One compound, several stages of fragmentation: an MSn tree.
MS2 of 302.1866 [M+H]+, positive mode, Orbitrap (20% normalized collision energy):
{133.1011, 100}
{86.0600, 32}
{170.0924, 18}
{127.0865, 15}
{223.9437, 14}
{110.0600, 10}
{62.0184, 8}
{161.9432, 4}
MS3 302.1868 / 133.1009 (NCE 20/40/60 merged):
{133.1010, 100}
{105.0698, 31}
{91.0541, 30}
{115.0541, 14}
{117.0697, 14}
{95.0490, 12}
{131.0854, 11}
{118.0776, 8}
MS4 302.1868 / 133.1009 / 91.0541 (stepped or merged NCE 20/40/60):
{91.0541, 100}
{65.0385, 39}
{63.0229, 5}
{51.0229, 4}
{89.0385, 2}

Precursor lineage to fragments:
C17H24N3O2+, minus C7H11N3O2 gives C10H13+, minus C3H6 gives C7H7+
Question: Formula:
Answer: C17H23N3O2
Question: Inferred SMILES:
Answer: CCc1onc(C)c1NC(=O)NC(C)c1cc(C)cc(C)c1
